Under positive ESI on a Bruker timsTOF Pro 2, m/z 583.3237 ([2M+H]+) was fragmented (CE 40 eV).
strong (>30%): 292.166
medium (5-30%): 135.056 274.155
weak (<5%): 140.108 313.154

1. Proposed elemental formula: C15H21N3O3
2. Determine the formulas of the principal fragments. 292.166 C15H22N3O3+, 274.155 C15H20N3O2+, 135.056 C7H7N2O+
3. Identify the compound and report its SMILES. O=C(O)CCC1CCCN(C(=O)c2cc(C3CC3)[nH]n2)C1
